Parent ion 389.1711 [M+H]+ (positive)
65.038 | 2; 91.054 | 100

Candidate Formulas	C16H21ClN10 (-0.2 ppm), C11H26FN6O6P (+0.7 ppm), C20H24N2O6 (+1.0 ppm), C15H25ClF4N4O (-3.8 ppm); 56 CHNOPSFCl formulas within 5 ppm
Formula	C20H24N2O6
Precursor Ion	C20H25N2O6+
Diagnostic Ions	91.054 = benzyl/tropylium
Smiles	CCOC(=O)c1c(OCc2ccccc2)c(=O)ccn1NC(=O)OC(C)(C)C
Instrument	Orbitrap ID-X
Collision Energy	60% (normalized)
